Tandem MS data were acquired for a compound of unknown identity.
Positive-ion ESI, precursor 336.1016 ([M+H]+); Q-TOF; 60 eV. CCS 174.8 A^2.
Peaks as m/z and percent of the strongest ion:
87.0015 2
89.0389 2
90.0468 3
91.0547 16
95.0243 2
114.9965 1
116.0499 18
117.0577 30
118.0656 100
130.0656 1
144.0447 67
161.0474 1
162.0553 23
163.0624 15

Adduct [M+H]+ -> M = 336.1016 - 1.0073 = 335.0943 Da
For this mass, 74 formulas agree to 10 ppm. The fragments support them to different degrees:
C15H17N3O4S +1.0 ppm, 100%
C14H15FN5O2P -1.2 ppm, 100%
C18H14ClN5 +1.6 ppm, 100%
C16H13N7S -3.0 ppm, 100%
Both C15H17N3O4S and C18H14ClN5 account for the product ions equally. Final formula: C15H17N3O4S (+1.0 ppm, RDBE 9).
Observed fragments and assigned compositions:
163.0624 C9H9NO2+, loss of C6H9N2O2S
162.0553 C9H8NO2+, loss of C6H10N2O2S
144.0447 C9H6NO+, loss of C6H12N2O3S
118.0656 C8H8N+, loss of C7H10N2O4S
117.0577 C8H7N+, loss of C7H11N2O4S
116.0499 C8H6N+, loss of C7H12N2O4S
91.0547 C7H7+, loss of C8H11N3O4S; benzyl/tropylium
90.0468 C7H6+, loss of C8H12N3O4S
Fragment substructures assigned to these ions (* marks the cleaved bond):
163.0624 *N1CCc2c(C(=O)O)cccc21
162.0553 *N1CCc2c(C(=O)O)cccc21
144.0447 *C(=O)c1cccc2c1CCN2*
118.0656 *c1cccc2c1CCN2*
Identification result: 1-{[1-(propan-2-yl)-1H-imidazol-4-yl]sulfonyl}-2,3-dihydro-1H-indole-4-carboxylic acid (C15H17N3O4S) with SMILES CC(C)n1cnc(S(=O)(=O)N2CCc3c(C(=O)O)cccc32)c1.
